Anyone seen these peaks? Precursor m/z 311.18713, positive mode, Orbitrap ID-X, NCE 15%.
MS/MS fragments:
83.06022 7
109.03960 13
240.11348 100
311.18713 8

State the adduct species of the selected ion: [M+H]+. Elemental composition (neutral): C18H22N4O. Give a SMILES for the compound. Cn1cc(C(=O)Nc2ccc(C3CC3NCC3CC3)cc2)cn1.
